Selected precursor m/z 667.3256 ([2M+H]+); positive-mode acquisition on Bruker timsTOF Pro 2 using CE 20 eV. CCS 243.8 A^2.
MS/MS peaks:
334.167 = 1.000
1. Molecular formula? C19H19N5O
2. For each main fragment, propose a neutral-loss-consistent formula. 334.167 C19H20N5O+
